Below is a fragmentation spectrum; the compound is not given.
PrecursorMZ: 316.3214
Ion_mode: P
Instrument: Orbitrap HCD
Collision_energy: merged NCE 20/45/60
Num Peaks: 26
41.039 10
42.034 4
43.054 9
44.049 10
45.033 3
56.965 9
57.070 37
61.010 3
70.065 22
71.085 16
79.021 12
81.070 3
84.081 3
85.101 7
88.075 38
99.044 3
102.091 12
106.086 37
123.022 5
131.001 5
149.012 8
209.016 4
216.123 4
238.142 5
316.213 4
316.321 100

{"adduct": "[M+NH4]+", "fragments": "85.101 C6H13+; 71.085 C5H11+; 57.070 C4H9+; 43.054 C3H7+; 41.039 C3H5+", "diagnostic_ions": "57.070 = butyl cation", "formula": "C19H38O2", "rdbe": "1", "class": "Fatty Acyls / Fatty acids and conjugates", "name": "Nonadecanoic acid", "smiles": "CCCCCCCCCCCCCCCCCCC(=O)O", "reported_from": "Allium sativum, Allium cepa"}
